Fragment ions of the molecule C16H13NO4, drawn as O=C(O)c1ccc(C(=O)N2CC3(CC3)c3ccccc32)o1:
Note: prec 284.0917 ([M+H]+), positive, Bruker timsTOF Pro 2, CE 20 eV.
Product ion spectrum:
  284.092 <999> [C16H14NO4+]
  139.004 <748> [C6H3O4+]
  172.077 <325> [C11H10NO+]
  266.082 <308> [C16H12NO3+]
  144.082 <251> [C10H10N+]
  210.092 <199> [C14H12NO+]
  238.087 <191> [C15H12NO2+]
  254.083 <154> [C15H12NO3+]
  256.061 <142> [C14H10NO4+]
  130.067 <138> [C9H8N+]
  146.061 <94> [C9H8NO+]
  184.077 <80> [C12H10NO+]
CCS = 165.2
